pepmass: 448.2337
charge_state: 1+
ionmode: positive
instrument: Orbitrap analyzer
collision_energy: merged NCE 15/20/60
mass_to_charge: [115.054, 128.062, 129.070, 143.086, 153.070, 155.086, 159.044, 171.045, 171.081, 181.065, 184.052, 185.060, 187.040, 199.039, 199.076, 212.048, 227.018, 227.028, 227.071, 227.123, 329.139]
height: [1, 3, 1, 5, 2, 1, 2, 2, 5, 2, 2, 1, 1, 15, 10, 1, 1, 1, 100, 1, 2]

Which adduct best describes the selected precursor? [M+NH4]+. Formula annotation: C24H30O7. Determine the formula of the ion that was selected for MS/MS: C24H34NO7+. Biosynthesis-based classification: Shikimates and Phenylpropanoids > Coumarins. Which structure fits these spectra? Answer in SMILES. CC(C)CC(=O)OC1c2c(ccc3ccc(=O)oc23)OC1C(C)(C)OC(=O)CC(C)C. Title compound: Athamantin. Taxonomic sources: Peucedanum oreoselinum, Oreoselinum nigrum.
